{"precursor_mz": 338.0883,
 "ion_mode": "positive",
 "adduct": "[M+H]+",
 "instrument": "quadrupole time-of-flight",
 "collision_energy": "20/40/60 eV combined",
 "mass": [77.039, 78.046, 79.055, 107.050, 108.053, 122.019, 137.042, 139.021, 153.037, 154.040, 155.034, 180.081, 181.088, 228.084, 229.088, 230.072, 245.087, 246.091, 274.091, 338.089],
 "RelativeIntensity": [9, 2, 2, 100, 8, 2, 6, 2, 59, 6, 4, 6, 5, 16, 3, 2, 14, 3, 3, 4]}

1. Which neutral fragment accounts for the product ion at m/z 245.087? C2H5O2S
2. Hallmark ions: 77.039 = phenyl
3. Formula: C16H19NO3S2
4. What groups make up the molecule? aniline nitrogen; benzene ring
5. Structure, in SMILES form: CCS(=O)(=O)c1ccccc1NCc1ccc(S(C)=O)cc1
